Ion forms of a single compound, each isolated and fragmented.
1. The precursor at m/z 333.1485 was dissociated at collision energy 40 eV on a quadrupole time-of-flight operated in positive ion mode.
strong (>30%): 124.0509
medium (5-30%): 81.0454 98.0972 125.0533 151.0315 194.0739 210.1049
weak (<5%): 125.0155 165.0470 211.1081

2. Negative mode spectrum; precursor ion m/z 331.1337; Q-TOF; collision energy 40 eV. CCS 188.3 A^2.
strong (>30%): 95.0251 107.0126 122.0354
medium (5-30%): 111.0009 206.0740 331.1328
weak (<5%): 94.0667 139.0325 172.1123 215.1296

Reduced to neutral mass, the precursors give 332.1412 from 333.1485 as [M+H]+, 332.1410 from 331.1337 as [M-H]-.
Provide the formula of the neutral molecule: C17H21ClN4O
Assign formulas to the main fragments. from the [M+H]+ precursor, 210.1049 C12H17ClN+, 151.0315 C9H8Cl+, 124.0509 C5H6N3O+, 98.0972 C6H12N+, 81.0454 C4H5N2+
SMILES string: n1(C)cc(NC(=O)N2CCC(C)(c3ccc(Cl)cc3)CC2)cn1
